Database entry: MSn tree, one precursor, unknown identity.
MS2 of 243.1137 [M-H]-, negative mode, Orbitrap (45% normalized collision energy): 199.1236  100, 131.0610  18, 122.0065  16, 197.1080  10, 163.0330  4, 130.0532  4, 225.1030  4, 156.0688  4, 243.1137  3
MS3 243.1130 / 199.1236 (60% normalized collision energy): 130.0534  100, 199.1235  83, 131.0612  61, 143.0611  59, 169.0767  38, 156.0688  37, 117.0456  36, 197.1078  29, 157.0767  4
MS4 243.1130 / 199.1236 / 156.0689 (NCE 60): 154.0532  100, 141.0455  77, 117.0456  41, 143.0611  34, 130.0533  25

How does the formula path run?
C14H15N2O2-, minus CO2 gives C13H15N2-, minus C3H7 gives C10H8N2-
1. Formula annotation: C14H16N2O2
2. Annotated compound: 2-(1H-1,3-benzodiazol-2-yl)cyclohexane-1-carboxylic acid
3. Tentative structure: O=C(O)C1CCCCC1c1nc2ccccc2[nH]1
